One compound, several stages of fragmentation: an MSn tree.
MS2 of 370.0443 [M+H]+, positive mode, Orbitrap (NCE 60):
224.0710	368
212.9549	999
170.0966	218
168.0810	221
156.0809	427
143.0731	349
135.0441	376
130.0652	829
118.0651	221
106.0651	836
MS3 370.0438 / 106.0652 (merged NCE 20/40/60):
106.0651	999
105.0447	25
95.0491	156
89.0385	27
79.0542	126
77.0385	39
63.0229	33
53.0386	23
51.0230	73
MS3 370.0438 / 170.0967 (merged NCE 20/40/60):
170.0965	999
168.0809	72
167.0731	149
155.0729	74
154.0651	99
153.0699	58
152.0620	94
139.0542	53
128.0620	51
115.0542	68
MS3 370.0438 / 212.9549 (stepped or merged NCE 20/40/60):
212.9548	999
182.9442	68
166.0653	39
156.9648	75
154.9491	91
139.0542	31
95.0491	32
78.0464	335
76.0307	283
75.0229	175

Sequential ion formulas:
C19H17BrNO2+, minus C12H9BrO2 gives C7H8N+
C19H17BrNO2+, minus C7H5BrO2 gives C12H12N+
C19H17BrNO2+, minus C11H11N gives C8H6BrO2+
{"formula": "C19H16BrNO2", "smiles": "Brc1cc2c(cc1C1Nc3ccccc3C3C=CCC31)OCO2"}
